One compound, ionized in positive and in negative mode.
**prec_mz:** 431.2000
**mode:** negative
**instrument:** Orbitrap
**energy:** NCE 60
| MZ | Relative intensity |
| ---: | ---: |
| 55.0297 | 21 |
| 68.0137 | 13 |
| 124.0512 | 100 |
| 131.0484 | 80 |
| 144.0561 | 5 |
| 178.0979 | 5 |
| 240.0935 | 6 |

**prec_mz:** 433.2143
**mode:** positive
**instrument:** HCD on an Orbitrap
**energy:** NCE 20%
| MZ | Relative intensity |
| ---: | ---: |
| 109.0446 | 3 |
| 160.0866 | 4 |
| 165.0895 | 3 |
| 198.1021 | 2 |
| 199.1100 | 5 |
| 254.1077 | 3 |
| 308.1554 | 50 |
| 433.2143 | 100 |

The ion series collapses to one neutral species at 432.2073 from 431.2000 as [M-H]-, 432.2070 from 433.2143 as [M+H]+.
What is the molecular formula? C24H25FN6O
What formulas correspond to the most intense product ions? from the [M-H]- precursor, 240.0935 C14H11FN3-, 178.0979 C9H12N3O-, 144.0561 C8H6N3-, 124.0512 C5H6N3O-
How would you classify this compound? Benzimidazoles
Library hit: Mizolastine
Structure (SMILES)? CN(c1nccc(=O)[nH]1)C1CCN(c2nc3ccccc3n2Cc2ccc(F)cc2)CC1
